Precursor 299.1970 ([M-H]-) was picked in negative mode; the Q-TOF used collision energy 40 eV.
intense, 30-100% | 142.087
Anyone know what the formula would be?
C15H28N2O4
Putative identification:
1-[(2-ethyl-2-methoxybutyl)carbamoyl]-4-methylpiperidine-3-carboxylic acid
Candidate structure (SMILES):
CCC(CC)(CNC(=O)N1CCC(C)C(C(=O)O)C1)OC
